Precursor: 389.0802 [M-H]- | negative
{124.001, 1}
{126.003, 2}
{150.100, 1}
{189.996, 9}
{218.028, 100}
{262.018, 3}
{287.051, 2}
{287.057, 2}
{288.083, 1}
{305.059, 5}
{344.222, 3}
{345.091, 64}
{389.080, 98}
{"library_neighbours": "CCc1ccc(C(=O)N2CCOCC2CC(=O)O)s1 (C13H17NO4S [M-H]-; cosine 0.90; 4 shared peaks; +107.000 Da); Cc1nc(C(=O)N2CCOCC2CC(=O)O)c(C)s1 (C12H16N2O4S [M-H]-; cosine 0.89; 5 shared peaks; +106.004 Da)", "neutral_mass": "390.0886", "formula": "C18H18N2O6S", "groups": "carboxylic acid; amide; benzene ring; morpholine; thiazole", "smiles": "O=C(O)CC1COCCN1C(=O)c1csc(-c2ccc3c(c2)OCCO3)n1", "instrument": "Bruker timsTOF Pro 2", "collision_energy": "stepped 20/40/60 eV", "ccs": "198.9"}
